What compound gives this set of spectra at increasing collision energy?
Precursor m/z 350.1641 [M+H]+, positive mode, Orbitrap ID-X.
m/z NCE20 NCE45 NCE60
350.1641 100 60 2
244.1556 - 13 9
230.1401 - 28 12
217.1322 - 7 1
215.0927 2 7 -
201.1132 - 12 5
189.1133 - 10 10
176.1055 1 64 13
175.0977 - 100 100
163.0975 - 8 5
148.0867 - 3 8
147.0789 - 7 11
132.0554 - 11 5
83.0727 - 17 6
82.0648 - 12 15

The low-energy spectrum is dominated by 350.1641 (C16H24N5O2S+), the high-energy spectrum by 175.0977 (C9H11N4+).
FRAGMENTS: 244.1556 C13H18N5+, 230.1401 C12H16N5+, 201.1132 C11H13N4+, 189.1133 C10H13N4+, 176.1055 C9H12N4+, 175.0977 C9H11N4+, 147.0789 C8H9N3+, 132.0554 C7H6N3+
FORMULA: C16H23N5O2S
SMILES: Cc1cc(N2CCC(N(C)S(=O)(=O)C3CC3)C2)n2nc(C)cc2n1
NAME: N-(1-{2,5-dimethylpyrazolo[1,5-a]pyrimidin-7-yl}pyrrolidin-3-yl)-N-methylcyclopropanesulfonamide
